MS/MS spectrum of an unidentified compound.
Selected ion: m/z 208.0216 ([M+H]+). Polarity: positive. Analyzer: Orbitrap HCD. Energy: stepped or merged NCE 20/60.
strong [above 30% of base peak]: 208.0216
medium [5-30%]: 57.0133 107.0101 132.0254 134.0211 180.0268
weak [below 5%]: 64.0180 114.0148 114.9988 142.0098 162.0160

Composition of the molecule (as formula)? C7H4F3NO3
Annotated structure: c1(=O)[nH]cc(C(F)(F)F)cc1C(=O)O
